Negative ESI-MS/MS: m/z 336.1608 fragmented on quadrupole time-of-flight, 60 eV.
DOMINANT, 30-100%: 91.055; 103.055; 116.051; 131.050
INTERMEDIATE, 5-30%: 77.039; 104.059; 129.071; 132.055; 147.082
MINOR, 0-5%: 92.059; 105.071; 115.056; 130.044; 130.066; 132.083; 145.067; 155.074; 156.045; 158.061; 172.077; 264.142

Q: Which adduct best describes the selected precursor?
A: [M-H]-
Q: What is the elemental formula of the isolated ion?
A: C21H22NO3-
Q: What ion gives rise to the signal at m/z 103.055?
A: C8H7-
Q: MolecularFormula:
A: C21H23NO3
Q: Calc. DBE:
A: 11
Q: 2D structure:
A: Cc1ccccc1C1(NC(=O)CCc2ccccc2C(=O)O)CCC1
